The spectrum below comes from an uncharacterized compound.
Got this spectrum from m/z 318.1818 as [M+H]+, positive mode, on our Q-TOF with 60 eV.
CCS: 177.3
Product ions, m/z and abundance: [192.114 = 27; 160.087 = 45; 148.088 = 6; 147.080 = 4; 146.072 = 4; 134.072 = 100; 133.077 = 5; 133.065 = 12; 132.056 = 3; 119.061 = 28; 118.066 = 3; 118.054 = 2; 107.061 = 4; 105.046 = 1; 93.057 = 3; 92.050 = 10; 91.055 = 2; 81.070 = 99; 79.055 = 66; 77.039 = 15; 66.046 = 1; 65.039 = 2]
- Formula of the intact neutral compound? C17H23N3O3
- Candidate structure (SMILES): COCCn1c(NC(=O)C2CCC(O)CC2)nc2ccccc21
